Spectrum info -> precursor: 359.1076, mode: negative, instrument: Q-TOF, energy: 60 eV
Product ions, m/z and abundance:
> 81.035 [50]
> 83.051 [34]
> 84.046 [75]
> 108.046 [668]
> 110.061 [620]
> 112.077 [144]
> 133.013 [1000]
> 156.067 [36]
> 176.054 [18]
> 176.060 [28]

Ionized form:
[M-H]-
What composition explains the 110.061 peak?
C6H8NO-
What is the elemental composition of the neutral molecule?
C18H20N2O4S
What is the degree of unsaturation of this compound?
10
Structure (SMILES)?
CC(NC(=O)C1CCCN(CC(=O)O)C1=O)c1cc2ccccc2s1
